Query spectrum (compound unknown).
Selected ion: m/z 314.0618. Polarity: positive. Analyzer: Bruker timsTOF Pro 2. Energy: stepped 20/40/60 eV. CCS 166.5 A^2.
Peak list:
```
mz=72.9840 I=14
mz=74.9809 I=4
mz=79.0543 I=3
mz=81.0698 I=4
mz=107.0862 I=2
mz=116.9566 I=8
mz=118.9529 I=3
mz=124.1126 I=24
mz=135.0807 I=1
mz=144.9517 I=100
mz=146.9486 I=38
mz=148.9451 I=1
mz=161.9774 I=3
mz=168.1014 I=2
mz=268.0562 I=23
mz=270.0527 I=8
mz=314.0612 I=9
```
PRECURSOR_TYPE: [M+H]+
What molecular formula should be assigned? C14H16ClNO3S
Which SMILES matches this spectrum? O=C(O)C1CC2CCCCC2N1C(=O)c1ccc(Cl)s1
